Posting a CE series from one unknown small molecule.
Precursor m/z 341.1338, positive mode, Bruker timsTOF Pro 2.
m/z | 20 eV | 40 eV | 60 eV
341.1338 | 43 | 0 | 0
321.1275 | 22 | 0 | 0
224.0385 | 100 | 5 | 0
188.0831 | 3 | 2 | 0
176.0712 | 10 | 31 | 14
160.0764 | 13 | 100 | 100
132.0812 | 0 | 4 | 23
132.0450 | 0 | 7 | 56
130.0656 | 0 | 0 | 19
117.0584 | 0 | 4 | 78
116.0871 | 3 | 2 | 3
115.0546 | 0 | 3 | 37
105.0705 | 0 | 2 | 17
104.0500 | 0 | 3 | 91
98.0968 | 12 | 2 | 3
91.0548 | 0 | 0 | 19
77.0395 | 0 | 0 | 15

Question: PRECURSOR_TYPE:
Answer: [M+H]+
Question: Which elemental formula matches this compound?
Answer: C16H21FN2O3S
Question: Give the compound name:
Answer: 1-{4-[(3-fluoro-3-methylpiperidin-1-yl)sulfonyl]phenyl}pyrrolidin-2-one
Question: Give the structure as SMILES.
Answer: CC1(F)CCCN(S(=O)(=O)c2ccc(N3CCCC3=O)cc2)C1
